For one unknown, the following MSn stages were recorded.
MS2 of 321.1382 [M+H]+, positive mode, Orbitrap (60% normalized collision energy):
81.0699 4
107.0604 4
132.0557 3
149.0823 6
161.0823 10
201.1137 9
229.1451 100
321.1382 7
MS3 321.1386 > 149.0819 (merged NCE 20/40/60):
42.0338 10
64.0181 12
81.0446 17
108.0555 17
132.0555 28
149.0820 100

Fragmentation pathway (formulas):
C15H21N4O2S+ -(C8H12O2S)-> C7H9N4+
FORMULA	C15H20N4O2S
SMILES	Cc1nc(N2CCCC3(CCS(=O)(=O)C3)C2)c2cc[nH]c2n1
